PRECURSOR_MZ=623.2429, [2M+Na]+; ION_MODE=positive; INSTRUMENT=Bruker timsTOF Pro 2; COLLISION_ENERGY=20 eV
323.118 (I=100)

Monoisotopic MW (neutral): 300.1274. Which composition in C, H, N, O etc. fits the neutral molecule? C17H17FN2O2.
